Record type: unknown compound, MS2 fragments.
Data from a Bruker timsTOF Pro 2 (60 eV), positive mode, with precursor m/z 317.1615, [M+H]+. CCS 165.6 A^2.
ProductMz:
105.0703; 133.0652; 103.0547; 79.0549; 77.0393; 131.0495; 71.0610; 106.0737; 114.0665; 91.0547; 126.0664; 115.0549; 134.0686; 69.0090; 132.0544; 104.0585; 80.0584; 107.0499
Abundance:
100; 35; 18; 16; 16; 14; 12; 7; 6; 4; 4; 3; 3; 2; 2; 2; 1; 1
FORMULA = C16H20N4O3
SMILES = CN(C)c1noc(CNC(=O)CC2CCOc3ccccc32)n1
